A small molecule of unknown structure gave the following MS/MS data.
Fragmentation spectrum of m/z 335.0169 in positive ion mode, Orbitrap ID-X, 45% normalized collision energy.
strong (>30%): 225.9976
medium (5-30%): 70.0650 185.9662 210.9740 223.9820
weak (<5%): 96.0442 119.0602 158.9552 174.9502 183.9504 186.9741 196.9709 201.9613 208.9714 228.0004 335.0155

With [M+H]+ as the ion type, we get M = 335.0169 - 1.0073 = 334.0096.
Elemental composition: C10H15BrN4O2S, -0.9 ppm, RDBE 5.
Can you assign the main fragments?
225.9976 C8H9BrN3+, loss of C2H7NO2S
223.9820 C8H7BrN3+, loss of C2H9NO2S
185.9662 C5H5BrN3+, loss of C5H11NO2S
183.9504 C5H3BrN3+, loss of C5H13NO2S
70.0650 C4H8N+, loss of C6H8BrN3O2S; pyrrolinium (proline/pyrrolidine immonium)
Interpreted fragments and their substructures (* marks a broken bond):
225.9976 *C1CCN(c2ncc(Br)cn2)C1
223.9820 *C1CCN(c2ncc(Br)cn2)C1
70.0650 *C1CCN(*)C1
Conclusion: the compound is CN(C1CCN(c2ncc(Br)cn2)C1)S(C)(=O)=O, formula C10H15BrN4O2S.
